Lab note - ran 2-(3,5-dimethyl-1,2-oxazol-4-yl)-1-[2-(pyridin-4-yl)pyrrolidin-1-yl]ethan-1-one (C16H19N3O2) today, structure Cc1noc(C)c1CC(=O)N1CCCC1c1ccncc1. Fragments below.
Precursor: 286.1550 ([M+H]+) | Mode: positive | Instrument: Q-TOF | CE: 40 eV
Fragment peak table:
80.0498|100; 93.0579|33; 106.0656|46; 110.0605|67;
130.0660|92; 132.0815|47; 147.0922|94; 148.0997|58
